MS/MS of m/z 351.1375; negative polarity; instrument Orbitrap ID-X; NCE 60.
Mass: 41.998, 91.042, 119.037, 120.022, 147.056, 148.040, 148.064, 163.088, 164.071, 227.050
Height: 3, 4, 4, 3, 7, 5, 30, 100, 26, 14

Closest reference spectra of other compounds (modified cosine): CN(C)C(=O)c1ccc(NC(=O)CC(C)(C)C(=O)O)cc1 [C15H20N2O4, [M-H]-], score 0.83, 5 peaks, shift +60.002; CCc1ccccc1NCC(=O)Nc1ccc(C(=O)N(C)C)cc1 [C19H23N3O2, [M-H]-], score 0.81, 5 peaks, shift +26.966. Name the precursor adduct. [M-H]-. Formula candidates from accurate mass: C18H17FN6O (0.0 ppm), C15H26F2N2OS2 (-1.9 ppm), C17H24N2O4S (-2.6 ppm); 36 CHNOPSFCl formulas within 5 ppm. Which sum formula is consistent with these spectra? C17H24N2O4S. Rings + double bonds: 7. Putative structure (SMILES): c1cc(C(=O)N(C)C)ccc1S(=O)(=O)NC(=O)C1C(C)(C)C1(C)C.
